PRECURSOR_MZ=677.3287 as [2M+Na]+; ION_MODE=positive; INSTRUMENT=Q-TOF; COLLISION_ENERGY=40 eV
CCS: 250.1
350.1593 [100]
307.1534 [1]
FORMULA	C17H21N5O2
PRECURSOR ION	C34H42N10NaO4+
FRAGMENTS	350.1593 C17H21N5NaO2+
SMILES	C1(C(=O)N(C)Cc2cc(-c3ccccc3)[nH]n2)CCCN1C(N)=O
